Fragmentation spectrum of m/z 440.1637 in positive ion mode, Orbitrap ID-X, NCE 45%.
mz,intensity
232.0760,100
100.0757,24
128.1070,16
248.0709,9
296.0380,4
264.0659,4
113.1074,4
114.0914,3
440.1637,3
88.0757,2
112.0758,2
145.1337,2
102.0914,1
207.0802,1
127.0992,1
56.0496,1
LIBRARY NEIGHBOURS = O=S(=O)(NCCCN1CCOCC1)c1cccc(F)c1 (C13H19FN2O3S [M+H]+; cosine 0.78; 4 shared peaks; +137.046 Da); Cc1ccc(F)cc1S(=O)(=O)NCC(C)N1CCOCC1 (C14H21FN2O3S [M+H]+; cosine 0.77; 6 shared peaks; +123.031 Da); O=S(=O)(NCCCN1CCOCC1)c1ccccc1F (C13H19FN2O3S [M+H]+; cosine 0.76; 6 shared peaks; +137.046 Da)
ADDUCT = [M+H]+
FORMULA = C23H25N3O4S
PRECURSOR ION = C23H26N3O4S+
CLASS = Organoheterocyclic compounds > Isoquinolines and derivatives > Isoquinolones and derivatives
SMILES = O=c1[nH]c2c(c3ccccc13)Cc1cc(S(=O)(=O)NCCCN3CCOCC3)ccc1-2
